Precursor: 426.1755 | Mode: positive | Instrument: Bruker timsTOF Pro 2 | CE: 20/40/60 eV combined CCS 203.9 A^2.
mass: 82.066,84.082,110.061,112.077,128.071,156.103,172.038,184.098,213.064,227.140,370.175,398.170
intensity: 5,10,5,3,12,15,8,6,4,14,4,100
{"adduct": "[M+H]+", "neutral_mass": "425.1675", "candidate_formulas": "C21H26ClF2N3O2 (+0.1 ppm), C18H30Cl2F5N (+1.6 ppm), C19H22F3N5O3 (+1.8 ppm), C19H25F2N5O2S (-3.5 ppm), C17H30ClFN3O4P (+8.4 ppm); 148 CHNOPSFCl formulas within 10 ppm", "formula": "C19H22F3N5O3", "groups": "ester, amide, benzene ring, piperidine, trifluoromethyl", "smiles": "CCOC(=O)C1CCN(C(=O)C(C)n2nnc(-c3cccc(C(F)(F)F)c3)n2)CC1"}
